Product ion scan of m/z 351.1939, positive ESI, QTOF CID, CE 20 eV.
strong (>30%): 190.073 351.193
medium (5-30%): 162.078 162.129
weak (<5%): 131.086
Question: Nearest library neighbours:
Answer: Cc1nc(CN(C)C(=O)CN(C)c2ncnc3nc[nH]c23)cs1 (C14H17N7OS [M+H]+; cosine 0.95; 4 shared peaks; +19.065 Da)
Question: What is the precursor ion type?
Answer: [M+H]+
Question: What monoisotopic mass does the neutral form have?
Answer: 350.1855
Question: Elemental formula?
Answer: C19H22N6O
Question: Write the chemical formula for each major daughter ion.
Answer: 190.073 C8H8N5O+; 162.129 C11H16N+; 162.078 C7H8N5+
Question: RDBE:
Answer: 12
Question: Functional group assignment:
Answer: amide; benzene ring; imidazole; pyrimidine
Question: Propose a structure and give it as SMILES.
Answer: [nH]1cnc2ncnc(N(C)CC(=O)N(C)CC3(c4ccccc4)CC3)c12
Question: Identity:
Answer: N-methyl-2-[methyl(7H-purin-6-yl)amino]-N-[(1-phenylcyclopropyl)methyl]acetamide
